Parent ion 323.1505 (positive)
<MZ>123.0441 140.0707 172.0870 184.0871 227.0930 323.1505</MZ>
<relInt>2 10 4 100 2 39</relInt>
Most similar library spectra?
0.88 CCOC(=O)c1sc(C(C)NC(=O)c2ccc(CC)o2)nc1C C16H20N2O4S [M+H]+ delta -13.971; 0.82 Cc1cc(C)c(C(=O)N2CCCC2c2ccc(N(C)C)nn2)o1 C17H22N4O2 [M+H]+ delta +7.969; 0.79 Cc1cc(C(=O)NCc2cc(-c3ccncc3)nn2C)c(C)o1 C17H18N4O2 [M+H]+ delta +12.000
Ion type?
[M+H]+
Candidate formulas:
C18H18N4O2 (+0.8 ppm), C10H19F5N4O2 (+1.3 ppm), C15H19FN4O3 (-2.8 ppm); 21 CHNOPSFCl formulas within 5 ppm
What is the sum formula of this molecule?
C18H18N4O2
Exercise: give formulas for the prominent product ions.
184.0871 C11H10N3+, 172.0870 C10H10N3+, 140.0707 C7H10NO2+
Which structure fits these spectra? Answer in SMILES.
Cc1cc(C(=O)N2CCc3[nH]cnc3C2c2cccnc2)oc1C
Instrument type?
Orbitrap ID-X
Collision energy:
NCE 15%
